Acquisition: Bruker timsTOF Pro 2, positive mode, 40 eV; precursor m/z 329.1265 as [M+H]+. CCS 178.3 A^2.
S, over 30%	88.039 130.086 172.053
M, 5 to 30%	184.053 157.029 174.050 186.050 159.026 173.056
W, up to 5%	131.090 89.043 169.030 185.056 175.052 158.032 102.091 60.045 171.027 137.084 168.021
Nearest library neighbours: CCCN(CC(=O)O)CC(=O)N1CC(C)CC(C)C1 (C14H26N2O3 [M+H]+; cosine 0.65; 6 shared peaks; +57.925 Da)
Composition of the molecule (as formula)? C15H21ClN2O4
Label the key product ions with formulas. 172.053 C8H11ClNO+, 130.086 C6H12NO2+, 88.039 C3H6NO2+
Please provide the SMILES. COc1cc(Cl)c(C)cc1NC(=O)CN(CC(=O)O)C(C)C
